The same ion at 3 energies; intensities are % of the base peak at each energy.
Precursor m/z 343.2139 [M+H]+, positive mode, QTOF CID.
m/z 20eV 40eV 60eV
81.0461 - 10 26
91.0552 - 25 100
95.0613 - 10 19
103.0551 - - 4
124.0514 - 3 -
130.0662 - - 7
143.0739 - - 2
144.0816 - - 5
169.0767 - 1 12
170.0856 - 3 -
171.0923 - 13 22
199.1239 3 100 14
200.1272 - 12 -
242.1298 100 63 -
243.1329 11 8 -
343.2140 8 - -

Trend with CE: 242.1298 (C14H16N3O+) dominant early, 91.0552 (C7H7+) dominant late.
{"formula": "C19H26N4O2", "smiles": "CC1COCCN1C(=O)NCc1nccn1CCCc1ccccc1"}
